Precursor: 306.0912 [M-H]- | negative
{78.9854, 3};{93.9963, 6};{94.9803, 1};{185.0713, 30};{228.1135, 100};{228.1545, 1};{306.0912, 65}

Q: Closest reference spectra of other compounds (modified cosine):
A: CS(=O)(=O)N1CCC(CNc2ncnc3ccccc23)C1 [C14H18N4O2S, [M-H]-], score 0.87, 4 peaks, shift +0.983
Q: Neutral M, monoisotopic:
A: 307.0991
Q: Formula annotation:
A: C14H17N3O3S
Q: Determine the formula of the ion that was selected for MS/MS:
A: C14H16N3O3S-
Q: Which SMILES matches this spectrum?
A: c1cc(C(=O)N2CCN(S(C)(=O)=O)CC2)c2[nH]ccc2c1
Q: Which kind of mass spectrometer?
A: Orbitrap ID-X
Q: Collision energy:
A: 20% (normalized)
